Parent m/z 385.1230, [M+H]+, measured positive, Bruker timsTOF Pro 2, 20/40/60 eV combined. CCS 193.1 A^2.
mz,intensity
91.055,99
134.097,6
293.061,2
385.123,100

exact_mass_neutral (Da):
384.1144
What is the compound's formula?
C20H20N2O4S
Q: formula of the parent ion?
C20H21N2O4S+
Which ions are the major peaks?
134.097 C9H12N+; 91.055 C7H7+
Which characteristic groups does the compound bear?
tertiary amine; sulfonamide; benzene ring; piperazine
Compound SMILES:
c1c(S(=O)(=O)N2CCN(Cc3ccccc3)CC2)ccc2oc(=O)ccc12
